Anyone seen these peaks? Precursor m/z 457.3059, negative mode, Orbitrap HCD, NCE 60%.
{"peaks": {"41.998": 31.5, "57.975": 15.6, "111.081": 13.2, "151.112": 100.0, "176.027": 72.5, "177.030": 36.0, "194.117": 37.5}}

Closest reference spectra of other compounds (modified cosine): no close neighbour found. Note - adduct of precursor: [M-H]-. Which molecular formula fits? C27H42N2O4. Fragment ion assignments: 194.117 C11H16NO2-, 151.112 C10H15O-, 111.081 C7H11O-, 41.998 CNO-. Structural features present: amide, ketone. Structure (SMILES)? C12(C)CCC(C(=O)NCCCCCNC(=O)C34CCC(C)(C(=O)C3)C4(C)C)(CC1=O)C2(C)C.
